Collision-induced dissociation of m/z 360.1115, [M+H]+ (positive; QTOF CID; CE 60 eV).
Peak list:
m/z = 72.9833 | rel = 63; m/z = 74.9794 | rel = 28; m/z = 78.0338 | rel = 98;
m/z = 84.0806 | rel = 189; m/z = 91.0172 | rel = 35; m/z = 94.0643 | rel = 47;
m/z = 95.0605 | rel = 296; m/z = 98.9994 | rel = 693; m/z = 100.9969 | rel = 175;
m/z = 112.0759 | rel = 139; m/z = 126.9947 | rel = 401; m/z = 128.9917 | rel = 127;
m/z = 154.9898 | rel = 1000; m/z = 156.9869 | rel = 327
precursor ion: C18H19ClN3O3+
fragments: 154.9898 C7H4ClO2+; 126.9947 C6H4ClO+; 112.0759 C6H10NO+; 98.9994 C5H4Cl+; 95.0605 C5H7N2+; 94.0643 C6H8N+; 84.0806 C5H10N+; 78.0338 C5H4N+
formula: C18H18ClN3O3
rdbe: 11
groups: amide, phenol, benzene ring, pyridine, piperidine, aryl chloride
smiles: O=C(Nc1ccccn1)C1CCN(C(=O)c2ccc(O)c(Cl)c2)CC1
